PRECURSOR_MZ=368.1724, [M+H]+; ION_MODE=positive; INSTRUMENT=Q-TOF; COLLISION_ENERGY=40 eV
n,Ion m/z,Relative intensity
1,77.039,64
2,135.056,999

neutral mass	367.1644
candidate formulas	C13H26ClF4N3O2 (+0.4 ppm), C19H21N5O3 (+1.9 ppm), C15H27ClFN3O4 (-6.2 ppm), C16H31Cl2N3S (+9.7 ppm); 57 CHNOPSFCl formulas within 10 ppm
formula	C19H21N5O3
fragments	135.056 C7H7N2O+, 77.039 C6H5+
smiles	C1CC1c1cc(C(=O)Nc2ccc(-c3noc(=O)[nH]3)cc2)nn1C(C)(C)C
